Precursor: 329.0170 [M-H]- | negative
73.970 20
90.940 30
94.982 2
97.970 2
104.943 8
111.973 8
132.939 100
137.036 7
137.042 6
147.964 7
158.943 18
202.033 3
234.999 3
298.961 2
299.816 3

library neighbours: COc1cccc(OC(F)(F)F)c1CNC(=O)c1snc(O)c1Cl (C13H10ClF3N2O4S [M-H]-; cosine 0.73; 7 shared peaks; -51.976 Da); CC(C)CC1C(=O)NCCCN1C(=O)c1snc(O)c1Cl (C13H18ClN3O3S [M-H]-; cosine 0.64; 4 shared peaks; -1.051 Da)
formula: C13H12ClFN2O3S
precursor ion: C13H11ClFN2O3S-
fragments: 158.943 C4ClN2OS-, 137.042 C8H6FO-, 132.939 C3ClNOS-, 104.943 C2ClNS-
name: 4-chloro-N-[1-(2-fluoro-6-methoxyphenyl)ethyl]-3-hydroxy-1,2-thiazole-5-carboxamide
smiles: Clc1c(O)nsc1C(=O)NC(C)c1c(F)cccc1OC
instrument: Bruker timsTOF Pro 2
collision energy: 40 eV
ccs: 263.8
